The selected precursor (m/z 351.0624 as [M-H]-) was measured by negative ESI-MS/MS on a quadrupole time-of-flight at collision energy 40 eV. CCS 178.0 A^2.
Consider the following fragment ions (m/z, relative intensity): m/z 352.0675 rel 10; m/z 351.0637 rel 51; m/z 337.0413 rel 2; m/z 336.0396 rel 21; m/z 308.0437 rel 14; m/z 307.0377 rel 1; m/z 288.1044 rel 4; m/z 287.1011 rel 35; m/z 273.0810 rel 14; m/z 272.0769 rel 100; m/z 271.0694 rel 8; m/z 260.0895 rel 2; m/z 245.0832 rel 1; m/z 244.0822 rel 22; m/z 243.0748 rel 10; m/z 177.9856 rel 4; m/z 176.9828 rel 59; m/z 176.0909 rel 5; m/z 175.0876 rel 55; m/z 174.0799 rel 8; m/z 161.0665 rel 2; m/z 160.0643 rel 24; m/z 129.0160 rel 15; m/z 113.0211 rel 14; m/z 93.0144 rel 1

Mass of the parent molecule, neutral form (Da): 352.0693
Composition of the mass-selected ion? C16H13F2N2O3S-
Product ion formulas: 176.9828 C6H3F2O2S-, 175.0876 C10H11N2O-, 160.0643 C9H8N2O-
Formula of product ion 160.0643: C9H8N2O-
Neutral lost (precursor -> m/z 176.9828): C10H10N2O
Determine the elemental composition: C16H14F2N2O3S
Equivalents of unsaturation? 10
Substructures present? lactam; aniline nitrogen; sulfonamide; benzene ring; aryl fluoride
Annotated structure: CN1C(=O)CCc2cc(NS(=O)(=O)c3cc(F)cc(F)c3)ccc21
